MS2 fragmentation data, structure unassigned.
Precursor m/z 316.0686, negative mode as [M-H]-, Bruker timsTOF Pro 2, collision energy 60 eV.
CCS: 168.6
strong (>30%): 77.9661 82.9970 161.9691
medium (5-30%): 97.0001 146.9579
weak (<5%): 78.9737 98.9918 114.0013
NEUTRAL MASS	317.0756
PRECURSOR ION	C13H18NO4S2-
FRAGMENTS	161.9691 C4H4NO2S2-; 146.9579 C4H3O2S2-; 97.0001 C4H3NS-; 82.9970 C4H3S-; 78.9737 HNO2S-; 77.9661 NO2S-
FORMULA	C13H19NO4S2
GROUPS	carboxylic acid, sulfonamide, thiophene
SMILES	O=C(O)C1CCCCCCC1NS(=O)(=O)c1ccsc1
NAME	2-(thiophene-3-sulfonamido)cyclooctane-1-carboxylic acid
